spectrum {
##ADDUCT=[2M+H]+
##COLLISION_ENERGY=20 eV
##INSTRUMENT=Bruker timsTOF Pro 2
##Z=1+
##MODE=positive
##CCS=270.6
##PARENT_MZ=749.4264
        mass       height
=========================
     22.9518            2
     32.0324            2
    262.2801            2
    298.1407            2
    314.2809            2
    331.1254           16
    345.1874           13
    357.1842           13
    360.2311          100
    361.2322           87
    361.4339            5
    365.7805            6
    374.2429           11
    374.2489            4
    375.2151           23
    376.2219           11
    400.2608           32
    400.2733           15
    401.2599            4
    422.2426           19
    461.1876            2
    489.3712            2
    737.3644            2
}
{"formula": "C23H26N4O", "fragments": "375.2151 C23H27N4O+"}
